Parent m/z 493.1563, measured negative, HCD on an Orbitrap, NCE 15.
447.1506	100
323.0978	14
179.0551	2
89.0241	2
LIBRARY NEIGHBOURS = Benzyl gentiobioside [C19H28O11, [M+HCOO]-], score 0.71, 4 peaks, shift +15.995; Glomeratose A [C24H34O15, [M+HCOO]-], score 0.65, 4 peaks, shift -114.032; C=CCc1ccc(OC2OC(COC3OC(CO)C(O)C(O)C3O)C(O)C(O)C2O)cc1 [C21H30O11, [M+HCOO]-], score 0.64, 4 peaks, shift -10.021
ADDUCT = [M+HCOO]-
CANDIDATE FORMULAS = C19H28O12 (0.0 ppm), C16H35Cl2N4O2PS (-3.2 ppm), C16H28N6O5S2 (+4.1 ppm), C13H24ClF3N8O4 (+4.4 ppm), C18H24ClF3N6O2 (-4.6 ppm); 121 CHNOPSFCl formulas within 5 ppm
FORMULA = C19H28O12
FRAGMENTS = 447.1506 C19H27O12-, 323.0978 C12H19O10-
NAME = Orcinol gentiobioside
SMILES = Cc1cc(O)cc(OC2OC(COC3OC(CO)C(O)C(O)C3O)C(O)C(O)C2O)c1
REPORTED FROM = Curculigo orchioides, Curculigo breviscapa
